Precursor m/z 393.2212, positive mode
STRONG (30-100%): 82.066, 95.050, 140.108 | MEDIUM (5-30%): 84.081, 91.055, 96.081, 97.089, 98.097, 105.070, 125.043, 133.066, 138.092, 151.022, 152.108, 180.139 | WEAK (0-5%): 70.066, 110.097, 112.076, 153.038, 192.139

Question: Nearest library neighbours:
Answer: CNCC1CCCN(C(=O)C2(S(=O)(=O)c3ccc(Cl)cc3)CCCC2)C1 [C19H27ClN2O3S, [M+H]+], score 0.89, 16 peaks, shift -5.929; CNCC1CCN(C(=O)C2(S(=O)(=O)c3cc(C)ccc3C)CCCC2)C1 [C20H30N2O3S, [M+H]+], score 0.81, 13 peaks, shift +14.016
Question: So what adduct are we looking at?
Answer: [M+H]+
Question: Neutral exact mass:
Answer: 392.2134
Question: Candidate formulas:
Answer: C19H26F2N6O (+0.8 ppm), C21H32N2O3S (+1.4 ppm), C17H32N2O8 (-5.0 ppm), C22H33O4P (+5.8 ppm); 62 CHNOPSFCl formulas within 10 ppm
Question: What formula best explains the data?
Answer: C21H32N2O3S
Question: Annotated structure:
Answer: CNCC1CCCN(C(=O)C2(S(=O)(=O)c3cc(C)ccc3C)CCCC2)C1
Question: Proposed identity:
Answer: ({1-[1-(2,5-dimethylbenzenesulfonyl)cyclopentanecarbonyl]piperidin-3-yl}methyl)(methyl)amine
Question: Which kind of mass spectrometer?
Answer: Bruker timsTOF Pro 2
Question: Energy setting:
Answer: 60 eV
Question: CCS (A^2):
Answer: 189.2
